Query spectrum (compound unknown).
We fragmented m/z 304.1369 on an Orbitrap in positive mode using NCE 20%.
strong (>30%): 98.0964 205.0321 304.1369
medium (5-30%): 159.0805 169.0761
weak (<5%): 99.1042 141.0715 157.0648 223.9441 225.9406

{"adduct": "[M+H]+", "formula": "C17H21NO2S", "smiles": "Cc1ccc2cc(S(=O)(=O)N3CCC(C)CC3)ccc2c1"}
